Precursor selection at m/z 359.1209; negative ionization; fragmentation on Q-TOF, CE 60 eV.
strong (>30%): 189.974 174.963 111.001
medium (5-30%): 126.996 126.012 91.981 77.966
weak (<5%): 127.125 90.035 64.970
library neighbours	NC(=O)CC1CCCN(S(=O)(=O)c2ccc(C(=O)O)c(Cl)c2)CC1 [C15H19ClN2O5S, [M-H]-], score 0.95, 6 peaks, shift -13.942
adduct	[M-H]-
candidate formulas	C13H20N4O8 (+0.2 ppm), C16H25ClN2O3S (+2.0 ppm), C14H21FN4O4S (+3.9 ppm), C15H14F2N8O (+6.4 ppm); 98 CHNOPSFCl formulas within 10 ppm
formula	C16H25ClN2O3S
fragments	189.974 C6H5ClNO2S-, 174.963 C6H4ClO2S-, 111.001 C6H4Cl-, 91.981 CH2NO2S-, 77.966 NO2S-
name	3-chloro-N-{2-[(2,2,5,5-tetramethyloxolan-3-yl)amino]ethyl}benzene-1-sulfonamide
smiles	CC1(C)CC(NCCNS(=O)(=O)c2cccc(Cl)c2)C(C)(C)O1
